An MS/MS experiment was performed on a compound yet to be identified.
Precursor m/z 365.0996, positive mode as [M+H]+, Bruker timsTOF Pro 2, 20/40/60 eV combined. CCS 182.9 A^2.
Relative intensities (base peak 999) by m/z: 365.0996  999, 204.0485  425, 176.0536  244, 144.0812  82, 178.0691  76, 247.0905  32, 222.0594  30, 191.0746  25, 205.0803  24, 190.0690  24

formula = C17H20N2O3S2
smiles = Cc1cc(C)c2c(C)c(C(=O)N3CCSCC3CC(=O)O)sc2n1
